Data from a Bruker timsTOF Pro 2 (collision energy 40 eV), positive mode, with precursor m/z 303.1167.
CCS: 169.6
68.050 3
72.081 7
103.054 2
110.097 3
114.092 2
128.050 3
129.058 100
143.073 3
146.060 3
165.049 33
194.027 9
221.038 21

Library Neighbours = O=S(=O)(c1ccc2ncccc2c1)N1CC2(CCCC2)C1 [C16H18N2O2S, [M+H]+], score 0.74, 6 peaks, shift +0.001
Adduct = [M+H]+
Neutral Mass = 302.1089
Formula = C16H18N2O2S
Fragments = 221.038 C10H9N2O2S+; 194.027 C9H8NO2S+; 165.049 C8H9N2S+; 129.058 C9H7N+; 110.097 C7H12N+
Smiles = CC1(C)C2CN(S(=O)(=O)c3cccc4ccncc34)CC21
